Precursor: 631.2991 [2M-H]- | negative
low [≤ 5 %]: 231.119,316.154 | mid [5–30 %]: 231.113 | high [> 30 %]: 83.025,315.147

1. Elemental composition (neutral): C16H20N4O3
2. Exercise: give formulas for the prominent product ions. 315.147 C16H19N4O3-; 231.113 C13H15N2O2-; 83.025 C3H3N2O-
3. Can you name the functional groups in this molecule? amide; pyridine
4. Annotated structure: Cc1nc(C2(NC(=O)c3ccc(O)nc3)CCCCCC2)no1
5. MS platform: Bruker timsTOF Pro 2
6. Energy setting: 20/40/60 eV combined
7. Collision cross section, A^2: 260.7
